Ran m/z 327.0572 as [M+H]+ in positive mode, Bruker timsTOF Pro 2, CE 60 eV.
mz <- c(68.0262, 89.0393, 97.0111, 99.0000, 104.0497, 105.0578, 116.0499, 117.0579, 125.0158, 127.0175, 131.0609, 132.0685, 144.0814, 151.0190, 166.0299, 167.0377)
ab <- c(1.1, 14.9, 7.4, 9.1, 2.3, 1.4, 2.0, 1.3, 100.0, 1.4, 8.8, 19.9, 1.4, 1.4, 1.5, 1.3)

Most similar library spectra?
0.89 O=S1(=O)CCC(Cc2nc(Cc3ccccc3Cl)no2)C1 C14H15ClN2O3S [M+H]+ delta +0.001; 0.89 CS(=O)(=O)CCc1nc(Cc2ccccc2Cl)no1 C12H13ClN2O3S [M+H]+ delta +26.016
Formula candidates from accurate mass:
C14H15ClN2O3S (+2.2 ppm), C7H17F2N2O6PS (-4.2 ppm), C7H18Cl2FN4O3P (+6.6 ppm); 106 CHNOPSFCl formulas within 10 ppm
Suggest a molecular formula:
C14H15ClN2O3S
Exercise: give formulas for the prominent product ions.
132.0685 C8H8N2+; 125.0158 C7H6Cl+; 89.0393 C7H5+
Do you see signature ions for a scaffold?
125.0158 = chlorobenzyl
What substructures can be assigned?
sulfone; benzene ring; aryl chloride
Molecular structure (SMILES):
O=S1(=O)CCCC1Cc1nc(Cc2ccccc2Cl)no1
